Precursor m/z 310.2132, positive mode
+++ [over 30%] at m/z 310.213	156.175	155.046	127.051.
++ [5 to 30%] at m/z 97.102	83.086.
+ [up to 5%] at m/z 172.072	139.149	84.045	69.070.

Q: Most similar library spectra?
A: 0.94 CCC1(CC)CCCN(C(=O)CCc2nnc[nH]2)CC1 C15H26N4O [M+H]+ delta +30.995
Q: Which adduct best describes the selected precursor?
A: [M+H]+
Q: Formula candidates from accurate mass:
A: C16H27N3O3 (+2.2 ppm), C14H29F2N3S (+2.9 ppm), C16H27F4N (-6.6 ppm), C13H31N3O3S (-8.7 ppm); 14 CHNOPSFCl formulas within 10 ppm
Q: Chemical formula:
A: C16H27N3O3
Q: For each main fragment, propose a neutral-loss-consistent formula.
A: 156.175 C10H22N+; 155.046 C6H7N2O3+; 127.051 C5H7N2O2+
Q: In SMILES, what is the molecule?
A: C(C)CC1(CCC)CCCN1C(=O)CN1CCC(=O)NC1=O
Q: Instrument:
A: Bruker timsTOF Pro 2
Q: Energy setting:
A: 20 eV
Q: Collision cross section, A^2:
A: 174.8
